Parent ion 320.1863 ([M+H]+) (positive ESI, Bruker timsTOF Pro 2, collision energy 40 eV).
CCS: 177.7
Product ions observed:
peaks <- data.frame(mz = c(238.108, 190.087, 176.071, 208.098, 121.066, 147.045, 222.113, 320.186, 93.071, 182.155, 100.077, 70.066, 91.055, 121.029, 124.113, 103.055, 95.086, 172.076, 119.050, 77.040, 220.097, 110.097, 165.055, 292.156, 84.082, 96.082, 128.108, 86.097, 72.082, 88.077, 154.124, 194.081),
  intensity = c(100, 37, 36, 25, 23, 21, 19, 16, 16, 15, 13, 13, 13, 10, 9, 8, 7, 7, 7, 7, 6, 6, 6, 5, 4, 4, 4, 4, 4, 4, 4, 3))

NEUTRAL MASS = 319.1784
PRECURSOR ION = C18H26NO4+
FRAGMENTS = 238.108 C12H16NO4+, 222.113 C12H16NO3+, 208.098 C11H14NO3+, 190.087 C11H12NO2+, 176.071 C10H10NO2+, 147.045 C9H7O2+, 121.066 C8H9O+, 93.071 C7H9+
FORMULA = C18H25NO4
RDBE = 7
GROUPS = carboxylic acid; tertiary amine; benzene ring
SMILES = O=C(O)c1cccc(OCCN2CCOCC(C3CCC3)C2)c1
